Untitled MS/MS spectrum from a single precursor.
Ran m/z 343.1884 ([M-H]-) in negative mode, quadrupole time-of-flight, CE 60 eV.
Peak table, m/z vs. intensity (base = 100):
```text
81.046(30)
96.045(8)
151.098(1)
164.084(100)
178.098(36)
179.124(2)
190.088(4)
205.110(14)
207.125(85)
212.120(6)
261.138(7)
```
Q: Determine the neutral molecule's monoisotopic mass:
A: 344.1961
Q: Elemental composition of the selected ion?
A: C17H23N6O2-
Q: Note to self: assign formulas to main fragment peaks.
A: 207.125 C10H15N4O-; 205.110 C10H13N4O-; 178.098 C9H12N3O-; 164.084 C8H10N3O-; 96.045 C5H6NO-; 81.046 C4H5N2-
Q: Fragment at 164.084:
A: C8H10N3O-
Q: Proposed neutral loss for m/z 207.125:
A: C7H8N2O
Q: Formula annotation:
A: C17H24N6O2
Q: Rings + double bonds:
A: 9
Q: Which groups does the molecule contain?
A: amide; phenol; aniline nitrogen; pyrrolidine; pyrazole; pyrimidine
Q: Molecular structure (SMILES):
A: c1(O)cc(C2CCN(C(=O)CCn3cc(C)cn3)C2)nc(N(C)C)n1
